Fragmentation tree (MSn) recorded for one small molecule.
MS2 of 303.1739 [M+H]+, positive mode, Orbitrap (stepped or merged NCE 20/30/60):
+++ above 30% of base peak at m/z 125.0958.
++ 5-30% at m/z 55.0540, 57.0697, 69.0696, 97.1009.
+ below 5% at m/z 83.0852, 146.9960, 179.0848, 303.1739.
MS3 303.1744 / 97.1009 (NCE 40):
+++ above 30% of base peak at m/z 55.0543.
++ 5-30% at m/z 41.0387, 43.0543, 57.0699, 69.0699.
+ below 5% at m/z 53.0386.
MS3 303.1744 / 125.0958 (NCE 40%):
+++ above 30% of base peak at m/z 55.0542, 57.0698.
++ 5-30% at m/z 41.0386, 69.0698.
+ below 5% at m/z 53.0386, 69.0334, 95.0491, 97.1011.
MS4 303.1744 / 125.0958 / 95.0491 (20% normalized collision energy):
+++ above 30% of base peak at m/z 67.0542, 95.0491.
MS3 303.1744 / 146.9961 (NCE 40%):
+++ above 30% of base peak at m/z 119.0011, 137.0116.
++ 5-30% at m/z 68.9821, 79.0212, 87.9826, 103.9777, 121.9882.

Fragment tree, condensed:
C14H27N2O3S+, minus C7H14N2O3S gives C7H13+
C14H27N2O3S+, minus C6H14N2O2S gives C8H13O+, minus C2H6 gives C6H7O+
Which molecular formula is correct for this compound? C14H26N2O3S. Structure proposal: CC1(C)C(C(=O)NCC2CCN(S(C)(=O)=O)C2)C1(C)C. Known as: N-[(1-methanesulfonylpyrrolidin-3-yl)methyl]-2,2,3,3-tetramethylcyclopropane-1-carboxamide.
